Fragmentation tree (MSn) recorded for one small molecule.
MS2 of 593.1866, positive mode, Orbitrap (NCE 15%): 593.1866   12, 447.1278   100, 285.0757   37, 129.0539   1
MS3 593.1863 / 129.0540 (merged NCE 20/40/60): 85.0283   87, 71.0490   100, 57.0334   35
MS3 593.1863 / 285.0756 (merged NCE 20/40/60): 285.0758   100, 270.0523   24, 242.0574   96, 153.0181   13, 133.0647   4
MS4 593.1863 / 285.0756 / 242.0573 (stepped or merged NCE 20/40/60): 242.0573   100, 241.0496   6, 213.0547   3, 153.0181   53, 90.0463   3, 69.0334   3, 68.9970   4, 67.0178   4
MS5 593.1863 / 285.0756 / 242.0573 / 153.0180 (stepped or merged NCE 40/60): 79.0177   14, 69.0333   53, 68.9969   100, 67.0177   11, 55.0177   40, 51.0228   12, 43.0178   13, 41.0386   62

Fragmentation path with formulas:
C28H33O14+, minus C22H24O11 gives C6H9O3+
C28H33O14+, minus C12H20O9 gives C16H13O5+, minus C2H3O gives C14H10O4+, minus C7H5 gives C7H5O4+
1. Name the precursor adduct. [M+H]+
2. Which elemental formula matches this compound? C28H32O14
3. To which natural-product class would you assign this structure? Shikimates and Phenylpropanoids; Flavonoids; Flavones
4. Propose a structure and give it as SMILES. COc1ccc(-c2cc(=O)c3c(O)cc(OC4OC(COC5OC(C)C(O)C(O)C5O)C(O)C(O)C4O)cc3o2)cc1
5. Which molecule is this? Linarin
6. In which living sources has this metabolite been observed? Buddleja officinalis, Cirsium japonicum and others
